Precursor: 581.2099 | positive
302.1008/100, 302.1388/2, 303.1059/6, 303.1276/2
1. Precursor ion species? [2M+Na]+
2. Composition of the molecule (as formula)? C14H17NO5
3. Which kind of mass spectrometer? Bruker timsTOF Pro 2
4. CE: 20 eV
5. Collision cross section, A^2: 224.8
